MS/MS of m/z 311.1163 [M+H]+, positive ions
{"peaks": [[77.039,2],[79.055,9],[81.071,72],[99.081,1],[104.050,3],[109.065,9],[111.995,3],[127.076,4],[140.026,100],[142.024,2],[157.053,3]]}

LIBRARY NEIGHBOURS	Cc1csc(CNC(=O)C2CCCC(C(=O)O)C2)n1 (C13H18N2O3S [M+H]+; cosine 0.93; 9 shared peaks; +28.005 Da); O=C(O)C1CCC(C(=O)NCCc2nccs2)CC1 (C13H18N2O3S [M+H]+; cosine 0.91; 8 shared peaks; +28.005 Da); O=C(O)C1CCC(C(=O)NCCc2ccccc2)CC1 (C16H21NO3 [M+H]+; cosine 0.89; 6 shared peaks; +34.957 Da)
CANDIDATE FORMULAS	C15H19ClN2O3 (+1.9 ppm), C10H16F6N2O2 (-8.3 ppm), C12H19FO8 (+8.5 ppm); 46 CHNOPSFCl formulas within 10 ppm
FORMULA	C15H19ClN2O3
SMILES	CC(NC(=O)C1CCC(C(=O)O)CC1)c1ccc(Cl)cn1
INSTRUMENT	Bruker timsTOF Pro 2
COLLISION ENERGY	40 eV
CCS	177.7
